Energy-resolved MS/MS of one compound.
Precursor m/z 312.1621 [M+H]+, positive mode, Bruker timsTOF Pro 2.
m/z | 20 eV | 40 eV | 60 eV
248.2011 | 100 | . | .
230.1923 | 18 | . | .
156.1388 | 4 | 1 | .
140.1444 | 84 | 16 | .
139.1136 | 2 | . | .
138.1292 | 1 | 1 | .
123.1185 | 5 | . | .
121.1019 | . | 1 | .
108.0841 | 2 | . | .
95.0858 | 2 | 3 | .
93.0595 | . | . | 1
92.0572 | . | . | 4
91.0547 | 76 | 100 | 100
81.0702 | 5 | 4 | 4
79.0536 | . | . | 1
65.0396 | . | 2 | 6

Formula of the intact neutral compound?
C16H25NO3S
Report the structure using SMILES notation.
O=S(=O)(Cc1ccccc1)NCC1(CCO)CCCCC1
